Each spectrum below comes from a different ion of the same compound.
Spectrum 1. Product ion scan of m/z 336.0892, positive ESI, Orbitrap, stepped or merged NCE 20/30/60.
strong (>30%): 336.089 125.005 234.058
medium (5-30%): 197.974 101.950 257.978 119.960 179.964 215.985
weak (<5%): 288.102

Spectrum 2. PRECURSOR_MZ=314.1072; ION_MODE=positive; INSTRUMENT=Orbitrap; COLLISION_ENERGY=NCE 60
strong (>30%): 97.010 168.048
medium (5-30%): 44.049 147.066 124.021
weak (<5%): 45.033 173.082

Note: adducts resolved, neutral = 313.1000 from 336.0892 as [M+Na]+; 313.0999 from 314.1072 as [M+H]+.
Question: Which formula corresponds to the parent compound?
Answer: C15H15N5OS
Question: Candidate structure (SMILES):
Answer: O=C(Cc1ccsc1)NCCn1ccc(-c2cnccn2)n1
